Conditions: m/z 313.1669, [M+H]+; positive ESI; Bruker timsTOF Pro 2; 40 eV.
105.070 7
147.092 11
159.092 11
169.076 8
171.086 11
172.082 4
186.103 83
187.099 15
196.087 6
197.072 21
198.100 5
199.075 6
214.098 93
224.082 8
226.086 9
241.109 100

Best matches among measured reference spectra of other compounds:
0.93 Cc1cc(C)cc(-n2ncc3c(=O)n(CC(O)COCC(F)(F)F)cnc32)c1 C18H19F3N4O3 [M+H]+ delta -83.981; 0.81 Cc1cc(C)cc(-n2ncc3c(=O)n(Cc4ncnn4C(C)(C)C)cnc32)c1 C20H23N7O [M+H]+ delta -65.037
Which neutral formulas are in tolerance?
C15H25N2O3P (-2.1 ppm), C17H20N4O2 (+3.2 ppm), C9H25ClN8S (-4.9 ppm), C14H24ClF3N2 (+5.2 ppm); 31 CHNOPSFCl formulas within 10 ppm
What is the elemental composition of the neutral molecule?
C17H20N4O2
Anyone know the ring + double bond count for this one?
10
Write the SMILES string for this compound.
Cc1cc(C)cc(-n2ncc3c(=O)n(CC(O)CC)cnc32)c1
